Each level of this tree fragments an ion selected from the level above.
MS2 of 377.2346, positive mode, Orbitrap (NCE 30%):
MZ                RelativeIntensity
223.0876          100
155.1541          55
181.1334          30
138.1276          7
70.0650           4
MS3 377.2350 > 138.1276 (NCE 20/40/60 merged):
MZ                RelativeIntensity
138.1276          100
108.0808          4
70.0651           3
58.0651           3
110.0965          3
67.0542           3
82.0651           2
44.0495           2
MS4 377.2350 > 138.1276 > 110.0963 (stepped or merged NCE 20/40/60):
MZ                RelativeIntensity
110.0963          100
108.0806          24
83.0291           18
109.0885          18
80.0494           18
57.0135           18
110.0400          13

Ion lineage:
C20H30FN4O2+ -(C11H14FN3O2)-> C9H16N+ -(C2H4)-> C7H12N+
- So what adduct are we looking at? [M+H]+
- Which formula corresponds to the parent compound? C20H29FN4O2
- SMILES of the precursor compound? O=C(Nc1cc(F)cc(N2CCOCC2)c1)N1CCC(C2CCCN2)CC1
